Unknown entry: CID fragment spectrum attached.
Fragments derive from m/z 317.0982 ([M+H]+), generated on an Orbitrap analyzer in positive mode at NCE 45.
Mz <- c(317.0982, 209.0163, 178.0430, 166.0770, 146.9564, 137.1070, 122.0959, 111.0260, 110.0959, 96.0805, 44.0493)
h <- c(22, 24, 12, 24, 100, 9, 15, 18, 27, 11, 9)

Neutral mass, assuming [M+H]+: 317.0982 - 1.0073 = 316.0909 Da.
Filtering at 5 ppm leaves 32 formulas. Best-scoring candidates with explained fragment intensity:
C13H20N2O3S2 -1.9 ppm, 76%
C9H17FN2O9 -2.8 ppm, 69%
C11H20ClF2N2O2P -3.1 ppm, 74%
Best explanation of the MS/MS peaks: C13H20N2O3S2 (-1.9 ppm, RDBE 5).
Fragment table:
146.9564 C4H3O2S2+, loss of C9H18N2O
137.1070 C8H13N2+, loss of C5H8O3S2
122.0959 C8H12N+, loss of C5H9NO3S2
110.0959 C7H12N+, loss of C6H9NO3S2
96.0805 C6H10N+, loss of C7H11NO3S2
44.0493 C2H6N+, loss of C11H15NO3S2
Cleaved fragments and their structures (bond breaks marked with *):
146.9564 *S(=O)(=O)c1cccs1
137.1070 *C1CCN(C2CN(*)C2)CC1
All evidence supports C13H20N2O3S2 with the connectivity C1(OC)CCN(C2CN(S(=O)(=O)c3cccs3)C2)CC1.
